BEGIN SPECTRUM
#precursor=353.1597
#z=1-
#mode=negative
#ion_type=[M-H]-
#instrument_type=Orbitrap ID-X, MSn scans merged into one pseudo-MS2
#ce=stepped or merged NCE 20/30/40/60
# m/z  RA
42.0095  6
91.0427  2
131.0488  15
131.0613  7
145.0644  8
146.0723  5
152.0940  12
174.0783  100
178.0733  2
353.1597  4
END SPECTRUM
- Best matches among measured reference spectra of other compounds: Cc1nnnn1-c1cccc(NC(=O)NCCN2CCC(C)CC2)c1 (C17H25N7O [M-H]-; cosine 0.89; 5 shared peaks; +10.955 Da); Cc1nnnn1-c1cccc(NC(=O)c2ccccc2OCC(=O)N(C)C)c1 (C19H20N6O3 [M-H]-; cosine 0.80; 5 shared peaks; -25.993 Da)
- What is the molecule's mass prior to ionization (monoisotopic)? 354.1665
- Formulas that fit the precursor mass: C19H25ClF2N2 (-1.3 ppm), C15H18N10O (+1.3 ppm), C12H19FN10O2 (-1.9 ppm); 28 CHNOPSFCl formulas within 5 ppm
- Molecular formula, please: C15H18N10O
- Interpreted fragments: 174.0783 C8H8N5-; 152.0940 C6H10N5-; 131.0613 C8H7N2-
- 2D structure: n1(-c2cccc(NC(=O)NC3CCc4nnnn4CC3)c2)nnnc1C
